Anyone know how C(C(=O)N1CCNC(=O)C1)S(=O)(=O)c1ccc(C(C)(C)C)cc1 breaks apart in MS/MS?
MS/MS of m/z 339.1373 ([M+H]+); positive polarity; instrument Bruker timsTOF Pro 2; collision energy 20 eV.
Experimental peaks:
Product m/z	rel. int. (%)	label
339.138	100	C16H23N2O4S+
311.143	48	C15H23N2O3S+
282.116	23	C14H20NO3S+
101.071	20	C4H9N2O+
197.064	5	C10H13O2S+
